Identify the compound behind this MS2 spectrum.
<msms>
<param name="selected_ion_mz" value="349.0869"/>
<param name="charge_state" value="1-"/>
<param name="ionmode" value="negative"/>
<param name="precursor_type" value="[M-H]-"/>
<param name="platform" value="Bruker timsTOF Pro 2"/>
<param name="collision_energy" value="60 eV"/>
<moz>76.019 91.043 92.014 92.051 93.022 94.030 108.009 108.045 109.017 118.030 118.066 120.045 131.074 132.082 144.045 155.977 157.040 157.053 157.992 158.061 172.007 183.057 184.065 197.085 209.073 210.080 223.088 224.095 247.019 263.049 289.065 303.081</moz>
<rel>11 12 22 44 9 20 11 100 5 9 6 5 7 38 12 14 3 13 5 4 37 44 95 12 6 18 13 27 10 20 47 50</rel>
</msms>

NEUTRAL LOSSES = CH2O2 (formic acid (or H2O + CO)) to 303.081
FORMULA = C16H18N2O5S
GROUPS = carboxylic acid, methoxy, aniline nitrogen, sulfonamide, benzene ring, pyridine
SMILES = COc1ccc(S(=O)(=O)Nc2ccc(C(C)(C)C(=O)O)cc2)cn1
